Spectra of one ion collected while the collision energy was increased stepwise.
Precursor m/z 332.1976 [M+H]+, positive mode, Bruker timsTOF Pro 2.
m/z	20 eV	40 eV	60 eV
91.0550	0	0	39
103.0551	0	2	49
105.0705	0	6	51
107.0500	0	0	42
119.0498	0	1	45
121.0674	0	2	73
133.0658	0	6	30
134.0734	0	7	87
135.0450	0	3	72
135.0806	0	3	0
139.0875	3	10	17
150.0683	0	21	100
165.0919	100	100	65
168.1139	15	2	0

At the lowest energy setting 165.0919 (C10H13O2+) is the base peak; at the highest, 150.0683 (C7H8N3O+) is.
Annotate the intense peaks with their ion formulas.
168.1139 C8H14N3O+, 165.0919 C10H13O2+, 150.0683 C7H8N3O+, 139.0875 C7H11N2O+, 135.0450 C8H7O2+, 134.0734 C7H8N3+, 133.0658 C9H9O+, 121.0674 C8H9O+
Formula:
C18H25N3O3
What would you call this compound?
[1-(3,4-dimethoxyphenyl)ethyl]({[(2R,3S)-2-(1H-imidazol-2-yl)oxolan-3-yl]methyl})amine
Output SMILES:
COc1ccc(C(C)NCC2CCOC2c2ncc[nH]2)cc1OC
